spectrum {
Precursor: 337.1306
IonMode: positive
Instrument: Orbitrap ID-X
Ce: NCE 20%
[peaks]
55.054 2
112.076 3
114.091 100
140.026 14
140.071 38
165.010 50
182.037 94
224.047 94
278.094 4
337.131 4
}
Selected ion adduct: [M+H]+. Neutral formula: C17H21ClN2O3. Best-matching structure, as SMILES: CC(=O)NC(CC(=O)N1CCOCC12CC2)c1ccc(Cl)cc1.
